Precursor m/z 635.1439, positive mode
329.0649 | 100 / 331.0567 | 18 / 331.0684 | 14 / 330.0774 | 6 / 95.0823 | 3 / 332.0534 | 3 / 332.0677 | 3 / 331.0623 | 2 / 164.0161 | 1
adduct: [2M+Na]+
formula: C15H15ClN2O3
rdbe: 9
smiles: O=C(NCC1COCCO1)c1ccc2ccc(Cl)cc2n1
instrument: Bruker timsTOF Pro 2
collision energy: 60 eV
ccs: 251.8
